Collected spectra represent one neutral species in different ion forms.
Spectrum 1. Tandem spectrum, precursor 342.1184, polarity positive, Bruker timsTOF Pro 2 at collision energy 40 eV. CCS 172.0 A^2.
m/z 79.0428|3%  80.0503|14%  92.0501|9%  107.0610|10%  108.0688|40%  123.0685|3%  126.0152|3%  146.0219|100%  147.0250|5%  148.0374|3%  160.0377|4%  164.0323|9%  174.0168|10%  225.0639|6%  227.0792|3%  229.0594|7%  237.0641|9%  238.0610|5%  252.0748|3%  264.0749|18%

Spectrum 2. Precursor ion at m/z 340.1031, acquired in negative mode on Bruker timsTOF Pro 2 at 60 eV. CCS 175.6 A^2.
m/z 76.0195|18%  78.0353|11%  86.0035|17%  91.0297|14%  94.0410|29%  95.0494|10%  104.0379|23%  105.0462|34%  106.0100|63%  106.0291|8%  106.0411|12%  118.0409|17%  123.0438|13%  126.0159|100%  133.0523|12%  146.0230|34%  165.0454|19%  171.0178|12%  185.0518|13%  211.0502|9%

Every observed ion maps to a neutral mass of 341.1111 from 342.1184 as [M+H]+; 341.1104 from 340.1031 as [M-H]-.
{"formula": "C14H14F3N5O2", "fragments": "from the [M+H]+ precursor, 237.0641 C12H8F3N2+, 229.0594 C10H8F3N2O+, 225.0639 C11H8F3N2+, 174.0168 C7H3F3NO+, 146.0219 C6H3F3N+", "smiles": "COC1CN(C(=O)c2ccc(C(F)(F)F)cn2)CC1c1c[nH]nn1"}
